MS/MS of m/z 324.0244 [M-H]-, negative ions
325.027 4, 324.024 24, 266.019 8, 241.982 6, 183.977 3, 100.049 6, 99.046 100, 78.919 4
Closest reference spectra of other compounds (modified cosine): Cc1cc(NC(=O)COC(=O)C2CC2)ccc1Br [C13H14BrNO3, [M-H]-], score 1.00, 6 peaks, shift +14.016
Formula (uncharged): C14H16BrNO3
Loss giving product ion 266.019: C2H2O2
State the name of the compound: [(4-bromo-3-methylphenyl)carbamoyl]methyl 2-methylcyclopropane-1-carboxylate
Structure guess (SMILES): Cc1cc(NC(=O)COC(=O)C2CC2C)ccc1Br
Instrument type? Bruker timsTOF Pro 2
Which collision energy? stepped 20/40/60 eV
Collision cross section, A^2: 172.7
